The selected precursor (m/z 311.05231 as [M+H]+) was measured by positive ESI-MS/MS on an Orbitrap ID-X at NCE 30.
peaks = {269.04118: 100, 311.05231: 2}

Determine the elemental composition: C13H14N2O3S2
Annotate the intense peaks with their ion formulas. 269.04118 C11H13N2O2S2+
What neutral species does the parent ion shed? C2H2O (ketene) to 269.04118
What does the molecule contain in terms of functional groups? sulfone, aniline nitrogen, thioether, benzene ring
Propose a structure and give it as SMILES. CC(=O)N=C1SC2CS(=O)(=O)CC2N1c1ccccc1
